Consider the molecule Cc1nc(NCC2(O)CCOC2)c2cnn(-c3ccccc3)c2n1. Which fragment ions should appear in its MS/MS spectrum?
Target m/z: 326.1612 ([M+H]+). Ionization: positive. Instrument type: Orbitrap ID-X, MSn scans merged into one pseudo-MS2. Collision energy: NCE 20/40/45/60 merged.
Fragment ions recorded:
       Ion m/z  rel. int. [%]            ion
      326.1611          100.0    C17H20N5O2+
      308.1509           10.0     C17H18N5O+
      278.1405            8.2      C16H16N5+
      238.1090           45.9      C13H12N5+
      226.1089            5.1      C12H12N5+
      211.0980            2.2      C12H11N4+
      209.0822           30.7       C12H9N4+
      200.0818           11.9
      182.0713            4.0
      170.0712            2.3
      168.0556            3.8
      155.0602            2.9
      143.0602            2.0
      141.0446            2.7
      128.0494            3.5
       83.0490           78.9         C5H7O+
       70.0649            2.5         C4H8N+
       55.0541           21.8          C4H7+
       53.0384            2.1          C4H5+
